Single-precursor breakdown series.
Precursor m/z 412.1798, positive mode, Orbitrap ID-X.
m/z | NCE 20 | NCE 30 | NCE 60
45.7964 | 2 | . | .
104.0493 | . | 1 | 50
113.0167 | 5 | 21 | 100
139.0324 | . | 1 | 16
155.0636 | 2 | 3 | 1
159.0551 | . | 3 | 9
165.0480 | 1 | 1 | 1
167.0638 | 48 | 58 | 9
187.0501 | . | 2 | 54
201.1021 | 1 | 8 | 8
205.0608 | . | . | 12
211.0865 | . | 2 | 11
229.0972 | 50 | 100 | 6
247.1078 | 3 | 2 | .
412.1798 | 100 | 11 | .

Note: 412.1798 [C21H26N5O2S+] is the top peak at low CE, replaced by 113.0167 [C4H5N2S+] once the energy is high.
adduct: [M+H]+
fragments: 229.0972 C13H13N2O2+; 211.0865 C13H11N2O+; 187.0501 C10H7N2O2+; 167.0638 C8H11N2S+; 139.0324 C6H7N2S+; 113.0167 C4H5N2S+
formula: C21H25N5O2S
smiles: CCCOc1cn(-c2ccccc2)nc1C(=O)NC1CCN(c2nccs2)CC1
